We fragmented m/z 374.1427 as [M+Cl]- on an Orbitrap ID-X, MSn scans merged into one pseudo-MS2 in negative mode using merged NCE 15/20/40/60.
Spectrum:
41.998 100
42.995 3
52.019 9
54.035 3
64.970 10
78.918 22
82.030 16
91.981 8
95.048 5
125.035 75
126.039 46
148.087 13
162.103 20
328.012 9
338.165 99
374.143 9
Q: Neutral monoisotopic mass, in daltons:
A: 339.1729
Q: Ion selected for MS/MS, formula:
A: C15H25ClN5O2S-
Q: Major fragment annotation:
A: 338.165 C15H24N5O2S-, 162.103 C9H12N3-, 148.087 C8H10N3-, 126.039 C6H8NS-, 64.970 HO2S-
Q: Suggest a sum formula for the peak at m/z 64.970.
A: HO2S-
Q: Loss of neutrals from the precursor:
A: ClH (hydrogen chloride) to 338.165
Q: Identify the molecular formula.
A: C15H25N5O2S
Q: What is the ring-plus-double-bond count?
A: 6
Q: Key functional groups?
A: sulfonamide; piperidine; pyrrolidine
Q: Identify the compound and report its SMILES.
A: Cc1nc(C2CN(S(=O)(=O)N3CCCCC3)CC2C2CC2)n[nH]1
